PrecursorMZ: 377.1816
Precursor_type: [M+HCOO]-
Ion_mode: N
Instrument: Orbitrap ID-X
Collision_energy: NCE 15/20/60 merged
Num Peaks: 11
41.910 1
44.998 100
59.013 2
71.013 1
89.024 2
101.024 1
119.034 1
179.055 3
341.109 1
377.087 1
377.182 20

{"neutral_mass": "332.1835", "precursor_ion": "C17H29O9-", "fragments": "44.998 CHO2-", "diagnostic_ions": "59.013 = acetate or sugar cross-ring ion", "formula": "C16H28O7", "rdbe": "3", "class": "Lipids and lipid-like molecules > Prenol lipids > Terpene glycosides", "np_class": "Terpenoids; Monoterpenoids; Acyclic monoterpenoids", "groups": "alcohol; glycoside; prenyl", "name": "Rosiridin", "smiles": "CC(C)=CCC(O)C(C)=CCOC1OC(CO)C(O)C(O)C1O", "reported_from": "Rhodiola rosea, Rhodiola sachalinensis, Rhodiola sinuata and others"}
